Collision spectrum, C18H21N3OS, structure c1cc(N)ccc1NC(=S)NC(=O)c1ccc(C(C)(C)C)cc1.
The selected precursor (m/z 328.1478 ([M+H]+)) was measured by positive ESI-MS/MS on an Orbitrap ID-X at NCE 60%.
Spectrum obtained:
mz[44.013]=5
mz[57.070]=38
mz[79.054]=4
mz[91.054]=8
mz[92.049]=2
mz[93.057]=43
mz[105.033]=3
mz[105.070]=11
mz[109.076]=5
mz[118.078]=4
mz[122.060]=9
mz[146.073]=17
mz[151.032]=46
mz[151.112]=2
mz[161.096]=100
mz[178.123]=7
